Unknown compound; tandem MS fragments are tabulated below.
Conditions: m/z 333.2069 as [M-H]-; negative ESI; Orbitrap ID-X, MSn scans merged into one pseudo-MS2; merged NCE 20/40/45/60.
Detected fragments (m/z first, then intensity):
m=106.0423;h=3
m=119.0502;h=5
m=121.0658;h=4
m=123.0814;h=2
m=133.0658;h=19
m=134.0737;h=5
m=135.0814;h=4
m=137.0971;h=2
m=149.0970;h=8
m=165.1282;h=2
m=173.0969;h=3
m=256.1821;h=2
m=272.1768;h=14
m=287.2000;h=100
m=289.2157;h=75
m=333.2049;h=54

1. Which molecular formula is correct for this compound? C20H30O4
2. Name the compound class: Organoheterocyclic compounds > Naphthofurans
3. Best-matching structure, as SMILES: C1(=O)C=C2C(C)C3CCC4C(C)(C)CCC(O)C4(C)C3CC2(O)O1
